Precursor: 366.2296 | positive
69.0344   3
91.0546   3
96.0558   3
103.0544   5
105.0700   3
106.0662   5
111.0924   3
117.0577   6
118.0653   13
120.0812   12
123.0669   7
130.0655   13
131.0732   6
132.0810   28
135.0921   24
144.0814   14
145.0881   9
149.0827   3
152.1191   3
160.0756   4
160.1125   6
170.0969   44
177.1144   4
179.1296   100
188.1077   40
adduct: [M+H]+
neutral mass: 365.2216
formula: C21H27N5O
fragments: 188.1077 C12H14NO+, 179.1296 C9H15N4+, 170.0969 C12H12N+, 144.0814 C10H10N+, 135.0921 C8H11N2+, 132.0810 C9H10N+, 130.0655 C9H8N+, 118.0653 C8H8N+
groups: lactam, benzene ring, piperidine, pyrimidine
smiles: CC(Nc1cc(N2CCCCC2)ncn1)c1cccc(N2CCCC2=O)c1
instrument: Bruker timsTOF Pro 2
collision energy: 60 eV
ccs: 192.7
